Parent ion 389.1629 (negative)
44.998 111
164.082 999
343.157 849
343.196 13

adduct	[M+HCOO]-
candidate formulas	C18H21FN4O2 (-0.5 ppm), C10H23ClF2N8O (-1.3 ppm), C11H21FN10S (-2.4 ppm), C17H25FO6 (+3.4 ppm); 27 CHNOPSFCl formulas within 5 ppm
formula	C18H21FN4O2
fragments	343.157 C18H20FN4O2-, 164.082 C8H10N3O-
smiles	Cc1cc(F)ccc1C(C)NC(=O)Nc1ccc(C(=O)N(C)C)cn1
instrument	Orbitrap ID-X
collision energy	NCE 15
